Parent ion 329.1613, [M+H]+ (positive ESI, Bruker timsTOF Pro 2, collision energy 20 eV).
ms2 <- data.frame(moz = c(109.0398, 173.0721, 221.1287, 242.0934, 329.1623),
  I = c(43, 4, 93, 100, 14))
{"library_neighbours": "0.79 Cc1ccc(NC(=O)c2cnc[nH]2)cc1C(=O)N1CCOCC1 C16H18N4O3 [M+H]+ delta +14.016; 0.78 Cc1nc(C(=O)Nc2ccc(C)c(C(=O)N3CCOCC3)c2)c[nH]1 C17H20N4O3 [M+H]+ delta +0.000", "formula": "C17H20N4O3", "fragments": "242.0934 C13H12N3O2+; 221.1287 C12H17N2O2+; 109.0398 C5H5N2O+", "groups": "amide; benzene ring; morpholine; imidazole", "smiles": "Cc1ccc(NC(=O)c2nc[nH]c2C)cc1C(=O)N1CCOCC1"}
